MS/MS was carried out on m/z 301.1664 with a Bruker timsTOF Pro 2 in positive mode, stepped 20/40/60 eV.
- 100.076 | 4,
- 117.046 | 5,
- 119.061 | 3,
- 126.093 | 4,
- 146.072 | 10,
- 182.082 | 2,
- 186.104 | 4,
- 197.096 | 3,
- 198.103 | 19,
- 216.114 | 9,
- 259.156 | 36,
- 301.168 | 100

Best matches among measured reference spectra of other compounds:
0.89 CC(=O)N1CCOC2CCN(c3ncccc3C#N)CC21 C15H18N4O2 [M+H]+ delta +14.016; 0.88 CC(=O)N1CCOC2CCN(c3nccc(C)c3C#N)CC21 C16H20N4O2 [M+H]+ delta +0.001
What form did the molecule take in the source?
[M+H]+
Provide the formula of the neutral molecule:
C16H20N4O2
Class-specific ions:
100.076 = methylene-morpholinium
Tentative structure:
CC(=O)N1CCOC2CCN(c3nc(C)ccc3C#N)CC21
